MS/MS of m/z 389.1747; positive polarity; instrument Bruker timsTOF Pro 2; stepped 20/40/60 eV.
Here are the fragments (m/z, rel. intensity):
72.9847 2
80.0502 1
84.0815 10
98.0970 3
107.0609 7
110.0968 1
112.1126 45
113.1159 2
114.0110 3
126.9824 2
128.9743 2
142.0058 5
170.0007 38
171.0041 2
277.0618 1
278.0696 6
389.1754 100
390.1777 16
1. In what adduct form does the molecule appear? [M+H]+
2. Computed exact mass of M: 388.1666
3. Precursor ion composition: C20H26ClN4O2+
4. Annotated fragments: 278.0696 C13H13ClN3O2+, 170.0007 C7H5ClNO2+, 112.1126 C7H14N+, 107.0609 C6H7N2+, 84.0815 C5H10N+
5. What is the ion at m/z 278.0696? C13H13ClN3O2+
6. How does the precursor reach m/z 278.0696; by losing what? C7H13N
7. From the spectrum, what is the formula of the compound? C20H25ClN4O2
8. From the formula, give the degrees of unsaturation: 10
9. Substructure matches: amide, methoxy, tertiary amine, pyridine, pyrrolidine, aryl chloride
10. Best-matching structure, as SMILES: CCN1CCCC1CN(Cc1ccncc1)C(=O)c1cnc(OC)c(Cl)c1
11. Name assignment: 5-chloro-N-[(1-ethylpyrrolidin-2-yl)methyl]-6-methoxy-N-[(pyridin-4-yl)methyl]pyridine-3-carboxamide
